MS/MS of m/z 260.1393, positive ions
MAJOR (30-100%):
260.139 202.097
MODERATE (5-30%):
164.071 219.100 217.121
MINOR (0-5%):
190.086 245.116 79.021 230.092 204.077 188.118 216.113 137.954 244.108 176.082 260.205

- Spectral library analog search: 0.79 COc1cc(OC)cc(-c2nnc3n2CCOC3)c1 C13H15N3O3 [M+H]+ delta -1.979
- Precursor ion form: [M+H]+
- Possible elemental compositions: C14H17N3O2 (-0.2 ppm), C6H19ClFN7O (-1.3 ppm), C7H17N9S (-2.9 ppm), C9H20F3N3S (-3.8 ppm); 8 CHNOPSFCl formulas within 5 ppm
- Molecular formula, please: C14H17N3O2
- Assigned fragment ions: 245.116 C13H15N3O2+, 219.100 C11H13N3O2+, 202.097 C11H12N3O+
- Mass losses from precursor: CH3 (a methyl radical) to 245.116
- Structure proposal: COc1cc(OC)cc(-c2nnc3n2CCCC3)c1
- MS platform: Orbitrap ID-X
- CE: NCE 20/60 merged
